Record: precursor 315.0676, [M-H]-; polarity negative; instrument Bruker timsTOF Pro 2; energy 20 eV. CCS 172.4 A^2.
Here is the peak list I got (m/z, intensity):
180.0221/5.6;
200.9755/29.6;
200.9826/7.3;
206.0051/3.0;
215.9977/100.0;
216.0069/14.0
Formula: C14H18Cl2N2O2
Name: N-tert-butyl-2-[1-(3,4-dichlorophenyl)-N-methylformamido]acetamide
Smiles: CN(CC(=O)NC(C)(C)C)C(=O)c1ccc(Cl)c(Cl)c1
